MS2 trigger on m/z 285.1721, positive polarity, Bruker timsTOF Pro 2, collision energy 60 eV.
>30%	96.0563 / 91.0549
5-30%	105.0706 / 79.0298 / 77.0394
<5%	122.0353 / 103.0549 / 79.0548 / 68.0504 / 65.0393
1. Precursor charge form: [M+H]+
2. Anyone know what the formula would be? C16H20N4O
3. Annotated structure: c1ccc(C(CC(C)C)NC(=O)Nc2cccnn2)cc1
